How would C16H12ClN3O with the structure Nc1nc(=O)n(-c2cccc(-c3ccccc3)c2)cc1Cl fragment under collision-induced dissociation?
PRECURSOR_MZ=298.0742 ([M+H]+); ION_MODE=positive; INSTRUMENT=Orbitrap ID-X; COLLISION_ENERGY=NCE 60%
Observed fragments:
153.070|1.00
255.069|0.61
152.062|0.61
220.100|0.36
171.081|0.20
180.081|0.20
219.092|0.20
192.081|0.15
